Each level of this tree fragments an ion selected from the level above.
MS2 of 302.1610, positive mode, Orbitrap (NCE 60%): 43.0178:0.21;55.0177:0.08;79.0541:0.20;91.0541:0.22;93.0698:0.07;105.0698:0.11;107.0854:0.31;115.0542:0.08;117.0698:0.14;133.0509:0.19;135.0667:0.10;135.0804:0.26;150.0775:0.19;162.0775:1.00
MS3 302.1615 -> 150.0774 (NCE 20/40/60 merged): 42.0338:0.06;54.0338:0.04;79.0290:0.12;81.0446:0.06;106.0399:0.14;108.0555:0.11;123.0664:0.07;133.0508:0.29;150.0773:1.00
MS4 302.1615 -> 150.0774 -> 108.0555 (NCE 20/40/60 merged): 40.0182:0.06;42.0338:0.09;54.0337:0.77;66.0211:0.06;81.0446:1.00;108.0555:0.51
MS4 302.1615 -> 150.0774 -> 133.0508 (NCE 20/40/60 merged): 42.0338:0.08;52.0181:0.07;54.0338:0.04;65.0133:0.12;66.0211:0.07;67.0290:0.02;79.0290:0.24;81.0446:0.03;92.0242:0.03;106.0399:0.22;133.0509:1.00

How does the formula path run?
C15H20N5O2+ -(C9H12O2)-> C6H8N5+ -(CH2N2)-> C5H6N3+
C15H20N5O2+ -(C9H12O2)-> C6H8N5+ -(H3N)-> C6H5N4+
- How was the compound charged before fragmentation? [M+H]+
- Which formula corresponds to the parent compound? C15H19N5O2
- Can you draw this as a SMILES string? Cc1cc(C(O)CCNc2ncnc3c2ncn3C)c(C)o1
